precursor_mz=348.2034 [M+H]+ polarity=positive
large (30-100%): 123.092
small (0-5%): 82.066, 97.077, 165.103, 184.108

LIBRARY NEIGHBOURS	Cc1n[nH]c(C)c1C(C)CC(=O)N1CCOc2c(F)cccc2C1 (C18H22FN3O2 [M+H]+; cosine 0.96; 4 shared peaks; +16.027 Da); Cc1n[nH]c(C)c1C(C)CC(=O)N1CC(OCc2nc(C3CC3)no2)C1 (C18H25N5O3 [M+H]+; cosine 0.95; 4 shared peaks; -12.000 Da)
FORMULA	C17H25N5O3
SMILES	CCc1noc(COC2CN(C(=O)CC(C)c3c(C)n[nH]c3C)C2)n1
NAME	3-(3,5-dimethyl-1H-pyrazol-4-yl)-1-{3-[(3-ethyl-1,2,4-oxadiazol-5-yl)methoxy]azetidin-1-yl}butan-1-one
INSTRUMENT	Bruker timsTOF Pro 2
COLLISION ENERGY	40 eV
CCS	178.3
